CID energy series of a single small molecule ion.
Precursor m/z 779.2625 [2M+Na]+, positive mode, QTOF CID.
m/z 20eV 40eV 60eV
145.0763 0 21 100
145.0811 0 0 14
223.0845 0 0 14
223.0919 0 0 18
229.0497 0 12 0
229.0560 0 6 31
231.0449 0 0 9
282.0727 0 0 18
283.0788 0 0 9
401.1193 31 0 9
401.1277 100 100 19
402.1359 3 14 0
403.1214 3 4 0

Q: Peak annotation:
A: 401.1277 C18H18N8NaS+
Q: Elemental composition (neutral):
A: C18H18N8S
Q: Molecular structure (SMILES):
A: CCn1c(SC(C)c2nnnn2-c2ccccc2)nnc1-c1ccncc1
